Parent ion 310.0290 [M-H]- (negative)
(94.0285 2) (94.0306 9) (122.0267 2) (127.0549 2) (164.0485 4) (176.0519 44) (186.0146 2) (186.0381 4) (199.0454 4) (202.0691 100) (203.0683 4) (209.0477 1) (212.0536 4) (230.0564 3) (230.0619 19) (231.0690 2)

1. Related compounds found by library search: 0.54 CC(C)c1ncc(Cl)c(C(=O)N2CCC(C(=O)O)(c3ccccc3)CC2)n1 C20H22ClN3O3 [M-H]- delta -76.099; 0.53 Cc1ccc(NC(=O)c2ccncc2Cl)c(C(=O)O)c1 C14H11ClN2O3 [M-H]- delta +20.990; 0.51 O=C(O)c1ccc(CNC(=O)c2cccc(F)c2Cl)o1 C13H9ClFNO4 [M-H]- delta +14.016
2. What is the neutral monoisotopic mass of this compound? 311.0361
3. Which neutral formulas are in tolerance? C14H11ClFNO4 (+0.7 ppm), C8H11F5NO4P (+5.4 ppm), C13H6FN7S (-8.6 ppm), C15H9F4NS (-9.3 ppm); 74 CHNOPSFCl formulas within 10 ppm
4. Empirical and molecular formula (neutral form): C14H11ClFNO4
5. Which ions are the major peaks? 230.0619 C13H9FNO2-; 212.0536 C13H7FNO-; 202.0691 C12H9FNO-
6. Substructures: carboxylic acid, amide, benzene ring, furan, aryl fluoride, aryl chloride
7. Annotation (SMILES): Cc1cc(C(=O)NCc2ccc(C(=O)O)o2)c(Cl)cc1F
8. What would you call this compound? 5-{[(2-chloro-4-fluoro-5-methylphenyl)formamido]methyl}furan-2-carboxylic acid
9. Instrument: Bruker timsTOF Pro 2
10. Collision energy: 40 eV
11. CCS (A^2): 167.9
